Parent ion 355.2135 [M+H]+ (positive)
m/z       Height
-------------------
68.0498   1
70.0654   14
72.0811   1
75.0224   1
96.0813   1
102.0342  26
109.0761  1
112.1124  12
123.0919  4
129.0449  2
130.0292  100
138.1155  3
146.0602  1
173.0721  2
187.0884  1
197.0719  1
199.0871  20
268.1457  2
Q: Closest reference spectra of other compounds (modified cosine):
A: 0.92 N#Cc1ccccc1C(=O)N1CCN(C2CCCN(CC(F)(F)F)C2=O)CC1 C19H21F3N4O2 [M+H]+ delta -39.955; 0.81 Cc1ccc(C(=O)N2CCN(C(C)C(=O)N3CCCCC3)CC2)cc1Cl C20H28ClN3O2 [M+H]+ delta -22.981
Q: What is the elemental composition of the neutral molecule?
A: C20H26N4O2
Q: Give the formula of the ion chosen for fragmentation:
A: C20H27N4O2+
Q: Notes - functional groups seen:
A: amide, lactam, tertiary amine, nitrile, benzene ring, piperazine
Q: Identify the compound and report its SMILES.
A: CC(C)N1CCCC(N2CCN(C(=O)c3ccccc3C#N)CC2)C1=O
Q: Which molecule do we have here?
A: 2-{4-[2-oxo-1-(propan-2-yl)piperidin-3-yl]piperazine-1-carbonyl}benzonitrile
Q: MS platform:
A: Bruker timsTOF Pro 2
Q: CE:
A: 60 eV
Q: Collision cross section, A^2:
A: 187.9
